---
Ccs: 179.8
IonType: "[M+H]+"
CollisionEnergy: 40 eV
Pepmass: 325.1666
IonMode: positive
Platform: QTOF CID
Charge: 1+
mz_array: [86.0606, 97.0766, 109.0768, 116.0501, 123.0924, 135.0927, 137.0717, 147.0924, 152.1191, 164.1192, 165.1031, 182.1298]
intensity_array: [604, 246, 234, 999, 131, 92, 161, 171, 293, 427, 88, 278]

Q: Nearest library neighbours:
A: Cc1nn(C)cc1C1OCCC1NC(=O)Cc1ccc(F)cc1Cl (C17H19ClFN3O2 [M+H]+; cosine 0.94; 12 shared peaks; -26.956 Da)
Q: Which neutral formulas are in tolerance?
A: C18H20N4O2 (+2.2 ppm), C17H25ClN2O2 (-3.5 ppm), C11H25N4O5P (+9.5 ppm), C15H21F5N2 (-9.8 ppm); 34 CHNOPSFCl formulas within 10 ppm
Q: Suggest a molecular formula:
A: C18H20N4O2
Q: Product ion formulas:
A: 164.1192 C9H14N3+, 116.0501 C8H6N+, 86.0606 C4H8NO+
Q: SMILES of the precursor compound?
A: Cc1c(C2OCCC2NC(=O)Cc2ccc(C#N)cc2)cnn1C
Q: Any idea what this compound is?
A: 2-(4-cyanophenyl)-N-[(2R,3S)-2-(1,5-dimethyl-1H-pyrazol-4-yl)oxolan-3-yl]acetamide
